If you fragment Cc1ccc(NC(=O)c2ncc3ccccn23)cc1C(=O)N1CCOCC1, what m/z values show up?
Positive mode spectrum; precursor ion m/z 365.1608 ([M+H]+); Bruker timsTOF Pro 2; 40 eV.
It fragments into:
+++ [above 30% of base peak] | 145.041 [C8H5N2O+]
++ [5-30%] | 278.092 [C16H12N3O2+], 250.098 [C15H12N3O+], 160.040 [C9H6NO2+], 117.045 [C7H5N2+]
+ [below 5%] | 222.103 [C14H12N3+], 132.045 [C8H6NO+], 90.034
CCS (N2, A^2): 189.3
